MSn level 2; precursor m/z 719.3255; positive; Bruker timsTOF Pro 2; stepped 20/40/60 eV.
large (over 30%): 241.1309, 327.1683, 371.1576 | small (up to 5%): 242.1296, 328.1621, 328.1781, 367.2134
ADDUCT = [2M+Na]+
NEUTRAL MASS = 348.1685
FORMULA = C18H24N2O5
SMILES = COC(C)(C(=O)O)C(=O)N1CCC(NC(=O)c2cccc(C)c2)CC1
NAME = 2-methoxy-2-methyl-3-[4-(3-methylbenzamido)piperidin-1-yl]-3-oxopropanoic acid
